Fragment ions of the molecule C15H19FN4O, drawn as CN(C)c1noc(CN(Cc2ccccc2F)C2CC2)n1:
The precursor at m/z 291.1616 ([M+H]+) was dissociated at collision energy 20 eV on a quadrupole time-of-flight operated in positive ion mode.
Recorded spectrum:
Tall: 178.103. Medium: 109.045	182.116. Short: 291.162.
CCS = 162.8
